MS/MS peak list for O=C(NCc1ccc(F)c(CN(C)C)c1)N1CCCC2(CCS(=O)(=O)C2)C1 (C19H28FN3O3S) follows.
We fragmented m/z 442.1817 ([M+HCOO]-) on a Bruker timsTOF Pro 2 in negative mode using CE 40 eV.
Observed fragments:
intense, > 30 %: 188.075 [C8H14NO2S-] | moderate, 5–30 %: 179.099 [C10H12FN2-] / 207.093 / 396.178 [C19H27FN3O3S-] | faint, ≤ 5 %: 63.963 [O2S-] / 160.042
CCS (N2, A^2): 200.9
